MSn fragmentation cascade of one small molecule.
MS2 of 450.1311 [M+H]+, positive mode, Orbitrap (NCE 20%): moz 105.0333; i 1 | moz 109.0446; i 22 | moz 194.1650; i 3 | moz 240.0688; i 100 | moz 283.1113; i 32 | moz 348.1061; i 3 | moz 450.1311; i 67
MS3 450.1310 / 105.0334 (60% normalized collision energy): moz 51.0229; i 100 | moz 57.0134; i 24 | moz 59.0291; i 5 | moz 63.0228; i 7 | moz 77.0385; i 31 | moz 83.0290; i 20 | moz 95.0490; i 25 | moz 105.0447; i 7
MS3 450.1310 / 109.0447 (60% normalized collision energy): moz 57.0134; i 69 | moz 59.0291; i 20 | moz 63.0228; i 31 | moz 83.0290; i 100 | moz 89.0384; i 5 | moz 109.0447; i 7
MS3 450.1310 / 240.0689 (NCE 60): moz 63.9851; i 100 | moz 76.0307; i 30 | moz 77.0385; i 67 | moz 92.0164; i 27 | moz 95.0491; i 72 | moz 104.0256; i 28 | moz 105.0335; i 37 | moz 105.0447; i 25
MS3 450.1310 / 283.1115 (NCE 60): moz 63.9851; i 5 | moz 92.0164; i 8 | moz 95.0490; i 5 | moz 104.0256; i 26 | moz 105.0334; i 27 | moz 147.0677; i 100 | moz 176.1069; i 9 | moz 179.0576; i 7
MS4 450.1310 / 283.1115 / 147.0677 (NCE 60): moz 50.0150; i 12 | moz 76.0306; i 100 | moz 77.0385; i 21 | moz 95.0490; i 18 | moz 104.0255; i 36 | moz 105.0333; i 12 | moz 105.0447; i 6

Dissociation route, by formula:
C21H25FN3O3S2+, minus C14H20FN3O2S2 gives C7H5O+
C21H25FN3O3S2+, minus C14H19N3O3S2 gives C7H6F+
C21H25FN3O3S2+, minus C10H11FN2S gives C11H14NO3S+
1. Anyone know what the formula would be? C21H24FN3O3S2
2. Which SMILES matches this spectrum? CCN(CC)S(=O)(=O)c1ccc(C(=O)N2CCN=C2SCc2cccc(F)c2)cc1
